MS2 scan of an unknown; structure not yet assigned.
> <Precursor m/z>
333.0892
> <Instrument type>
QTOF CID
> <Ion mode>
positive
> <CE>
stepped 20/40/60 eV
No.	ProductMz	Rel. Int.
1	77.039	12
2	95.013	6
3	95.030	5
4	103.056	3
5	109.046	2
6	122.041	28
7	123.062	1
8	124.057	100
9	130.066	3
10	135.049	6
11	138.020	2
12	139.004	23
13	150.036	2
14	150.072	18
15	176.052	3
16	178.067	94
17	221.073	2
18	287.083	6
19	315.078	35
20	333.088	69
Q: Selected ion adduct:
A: [M+H]+
Q: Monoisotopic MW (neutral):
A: 332.0808
Q: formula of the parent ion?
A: C16H14FN2O5+
Q: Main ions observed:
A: 315.078 C16H12FN2O4+; 178.067 C10H9FNO+; 124.057 C7H7FN+
Q: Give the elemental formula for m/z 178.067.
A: C10H9FNO+
Q: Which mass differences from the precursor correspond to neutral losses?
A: H2O (water) to 315.078
Q: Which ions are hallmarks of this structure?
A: 109.046 = fluorobenzyl
Q: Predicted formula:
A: C16H13FN2O5
Q: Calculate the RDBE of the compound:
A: 11
Q: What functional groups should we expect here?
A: carboxylic acid, amide, lactam, benzene ring, furan, aryl fluoride
Q: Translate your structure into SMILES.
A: c1(C(=O)O)ccc(C(=O)NC2CCN(c3ccccc3F)C2=O)o1
